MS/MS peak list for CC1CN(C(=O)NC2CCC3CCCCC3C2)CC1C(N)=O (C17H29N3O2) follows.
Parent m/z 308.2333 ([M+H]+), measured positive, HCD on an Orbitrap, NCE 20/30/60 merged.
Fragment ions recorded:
67.054 7 [C5H7+]
81.070 9 [C6H9+]
83.049 17 [C5H7O+]
84.080 36 [C5H10N+]
100.075 11 [C5H10NO+]
112.075 63 [C6H10NO+]
129.102 100 [C6H13N2O+]
155.081 16 [C7H11N2O2+]
172.108 23 [C7H14N3O2+]
308.234 30 [C17H30N3O2+]
